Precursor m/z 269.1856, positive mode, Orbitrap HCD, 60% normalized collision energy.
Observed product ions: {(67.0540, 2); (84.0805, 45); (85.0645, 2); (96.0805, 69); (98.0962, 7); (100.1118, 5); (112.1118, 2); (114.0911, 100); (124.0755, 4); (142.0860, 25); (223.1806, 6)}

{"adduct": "[M+H]+", "neutral_mass": "268.1787", "formula": "C14H24N2O3", "precursor_ion": "C14H25N2O3+", "diagnostic_ions": "84.0805 = tetrahydropyridinium (piperidine type)", "name": "2-methyl-1-[2-(4-methylpiperidin-1-yl)-2-oxoethyl]pyrrolidine-2-carboxylic acid", "smiles": "CC1CCN(C(=O)CN2CCCC2(C)C(=O)O)CC1"}
